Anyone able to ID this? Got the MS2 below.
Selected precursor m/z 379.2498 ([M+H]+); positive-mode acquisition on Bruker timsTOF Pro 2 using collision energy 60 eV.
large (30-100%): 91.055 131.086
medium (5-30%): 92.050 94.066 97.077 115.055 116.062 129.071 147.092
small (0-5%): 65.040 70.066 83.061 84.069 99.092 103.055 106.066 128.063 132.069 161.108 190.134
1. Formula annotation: C23H30N4O
2. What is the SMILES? CN(C(=O)CN1CCN(Cc2cccnc2)CC1)C1CCCc2ccccc21
